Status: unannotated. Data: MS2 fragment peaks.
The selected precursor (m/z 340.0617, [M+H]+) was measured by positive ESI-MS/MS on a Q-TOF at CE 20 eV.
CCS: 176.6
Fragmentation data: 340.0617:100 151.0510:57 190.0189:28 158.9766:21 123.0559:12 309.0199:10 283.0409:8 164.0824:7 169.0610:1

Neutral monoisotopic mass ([M+H]+): 340.0617 - 1.0073 = 339.0544 Da
104 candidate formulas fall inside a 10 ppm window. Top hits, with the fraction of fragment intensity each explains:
C9H12F2N5O5P 0.0 ppm, 100%
C10H12ClF2N5O4 -0.5 ppm, 100%
C15H15Cl2N3O2 +0.9 ppm, 100%
C14H15ClN3O3P +1.4 ppm, 100%
C10H14FN3O7S +2.3 ppm, 100%
Coverage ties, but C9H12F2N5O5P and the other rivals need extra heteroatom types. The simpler C15H15Cl2N3O2 is right (+0.9 ppm; RDBE 9).
What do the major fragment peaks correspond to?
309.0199 C14H11Cl2N2O2+, loss of methylamine (CH5N)
190.0189 C8H10Cl2N+, loss of C7H6N2O2
164.0824 C8H10N3O+, loss of C7H6Cl2O
158.9766 C7H5Cl2+, loss of C8H11N3O2
151.0510 C7H7N2O2+, loss of C8H9Cl2N
123.0559 C6H7N2O+, loss of C9H9Cl2NO
Substructure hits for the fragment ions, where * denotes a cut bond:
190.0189 *N(C)Cc1cc(Cl)cc(Cl)c1
158.9766 *Cc1cc(Cl)cc(Cl)c1
151.0510 *C(=O)c1nc(C)c(C)[nH]c1=O
123.0559 *c1nc(C)c(C)[nH]c1=O
The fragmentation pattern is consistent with Clc1cc(Cl)cc(CN(C)C(=O)c2nc(C)c(C)[nH]c2=O)c1, formula C15H15Cl2N3O2.
